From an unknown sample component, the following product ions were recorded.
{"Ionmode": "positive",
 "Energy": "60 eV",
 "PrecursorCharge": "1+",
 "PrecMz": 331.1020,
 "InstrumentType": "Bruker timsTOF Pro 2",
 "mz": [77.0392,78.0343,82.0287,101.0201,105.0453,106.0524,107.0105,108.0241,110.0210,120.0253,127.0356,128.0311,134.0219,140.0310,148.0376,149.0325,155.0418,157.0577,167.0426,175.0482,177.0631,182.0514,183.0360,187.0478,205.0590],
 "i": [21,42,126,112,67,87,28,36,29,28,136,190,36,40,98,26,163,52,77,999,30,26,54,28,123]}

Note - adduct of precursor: [M+H]+. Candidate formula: C13H13F3N4O3. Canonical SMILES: c1(CNC(=O)Cn2nc(C(F)(F)F)c3c2CCOC3)cocn1.
